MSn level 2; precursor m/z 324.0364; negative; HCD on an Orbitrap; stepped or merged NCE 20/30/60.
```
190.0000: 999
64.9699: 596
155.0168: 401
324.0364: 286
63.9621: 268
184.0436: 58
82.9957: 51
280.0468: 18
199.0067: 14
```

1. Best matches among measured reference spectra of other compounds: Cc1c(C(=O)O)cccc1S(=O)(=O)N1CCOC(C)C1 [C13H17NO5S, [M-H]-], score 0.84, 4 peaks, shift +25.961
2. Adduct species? [M-H]-
3. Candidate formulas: C15H14ClFNO2P (+0.6 ppm), C17H12ClN3S (-1.1 ppm), C14H15NO4S2 (-1.8 ppm), C18H7N5S (+4.5 ppm); 40 CHNOPSFCl formulas within 5 ppm
4. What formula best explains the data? C14H15NO4S2
5. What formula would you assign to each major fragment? 190.0000 C6H8NO2S2-; 155.0168 C7H7O2S-; 64.9699 HO2S-
6. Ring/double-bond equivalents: 8
7. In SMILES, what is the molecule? c1c(C(=O)O)ccc(C)c1S(=O)(=O)N(C)Cc1cccs1
